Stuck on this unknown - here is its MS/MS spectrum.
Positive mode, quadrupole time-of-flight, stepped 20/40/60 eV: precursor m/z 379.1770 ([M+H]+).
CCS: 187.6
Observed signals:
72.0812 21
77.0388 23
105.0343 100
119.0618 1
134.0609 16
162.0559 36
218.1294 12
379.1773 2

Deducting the [M+H]+ adduct from the precursor gives 379.1770 - 1.0073 = 378.1697 Da.
How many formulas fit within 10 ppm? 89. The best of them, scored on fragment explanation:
C14H22N10OS -0.4 ppm, 100%
C21H22N4O3 +1.4 ppm, 100%
C18H23FN4O4 -1.6 ppm, 100%
C11H20F2N10O3 +2.5 ppm, 100%
Rather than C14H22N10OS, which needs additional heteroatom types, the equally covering C21H22N4O3 is selected (+1.4 ppm, RDBE 13).
So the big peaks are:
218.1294 C12H16N3O+, loss of C9H7NO2
162.0559 C9H8NO2+, loss of C12H15N3O
134.0609 C8H8NO+, loss of C13H15N3O2
105.0343 C7H5O+, loss of C14H18N4O2; benzoyl
77.0388 C6H5+, loss of C15H18N4O3; phenyl
72.0812 C4H10N+, loss of C17H13N3O3
Rough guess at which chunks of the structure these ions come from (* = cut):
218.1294 *NC(c1nc(-c2ccccc2)no1)C(C)C
162.0559 *C(=O)CNC(=O)c1ccccc1
134.0609 *CNC(=O)c1ccccc1
105.0343 *C(=O)c1ccccc1
The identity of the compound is CC(C)C(NC(=O)CNC(=O)c1ccccc1)c1nc(-c2ccccc2)no1, formula C21H22N4O3.
